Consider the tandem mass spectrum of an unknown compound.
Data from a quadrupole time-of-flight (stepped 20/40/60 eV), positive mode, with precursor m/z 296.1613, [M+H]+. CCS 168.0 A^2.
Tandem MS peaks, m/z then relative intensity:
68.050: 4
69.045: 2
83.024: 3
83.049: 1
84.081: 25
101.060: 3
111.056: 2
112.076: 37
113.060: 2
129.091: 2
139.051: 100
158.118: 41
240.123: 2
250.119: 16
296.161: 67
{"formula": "C14H21N3O4", "name": "ethyl 1-[3-(3-methyl-1,2,4-oxadiazol-5-yl)propanoyl]piperidine-3-carboxylate", "smiles": "CCOC(=O)C1CCCN(C(=O)CCc2nc(C)no2)C1"}
